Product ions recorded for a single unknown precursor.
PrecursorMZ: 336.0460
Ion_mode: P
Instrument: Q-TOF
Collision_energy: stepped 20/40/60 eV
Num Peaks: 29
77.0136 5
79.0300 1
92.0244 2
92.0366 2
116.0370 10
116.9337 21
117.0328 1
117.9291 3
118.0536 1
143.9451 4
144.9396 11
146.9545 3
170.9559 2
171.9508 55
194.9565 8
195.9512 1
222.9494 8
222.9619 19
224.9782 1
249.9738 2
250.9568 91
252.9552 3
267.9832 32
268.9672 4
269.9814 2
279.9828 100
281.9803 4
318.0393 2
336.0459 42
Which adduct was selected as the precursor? [M+H]+
Ion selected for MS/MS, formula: C13H15BrN5O+
Fragment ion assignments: 279.9828 C9H7BrN5O+, 267.9832 C8H7BrN5O+, 250.9568 C8H4BrN4O+, 222.9619 C7H4BrN4+, 144.9396 C3H2BrN2+, 77.0136 C4HN2+
Which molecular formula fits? C13H14BrN5O
Unsaturation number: 9
Which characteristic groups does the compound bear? amide; pyrazole; aryl bromide
Proposed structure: c1c(Br)cnn1-c1ccc(C(=O)NCCC2CC2)nn1
